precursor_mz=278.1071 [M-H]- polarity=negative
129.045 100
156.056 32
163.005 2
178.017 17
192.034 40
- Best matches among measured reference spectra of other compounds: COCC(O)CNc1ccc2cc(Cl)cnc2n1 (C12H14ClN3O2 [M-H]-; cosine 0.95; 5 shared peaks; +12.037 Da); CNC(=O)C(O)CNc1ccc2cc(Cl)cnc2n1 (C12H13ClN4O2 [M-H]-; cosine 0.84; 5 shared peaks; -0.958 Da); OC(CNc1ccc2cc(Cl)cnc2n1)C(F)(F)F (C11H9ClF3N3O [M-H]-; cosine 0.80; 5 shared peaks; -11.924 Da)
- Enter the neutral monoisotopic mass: 279.1138
- State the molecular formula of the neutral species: C14H18ClN3O
- Determine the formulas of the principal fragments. 192.034 C9H7ClN3-, 156.056 C9H6N3-, 129.045 C8H5N2-
- Write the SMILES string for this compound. CC(C)C(C)(O)CNc1ccc2cc(Cl)cnc2n1
- MS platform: Bruker timsTOF Pro 2
- CE: 40 eV
- Collision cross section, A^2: 168.0
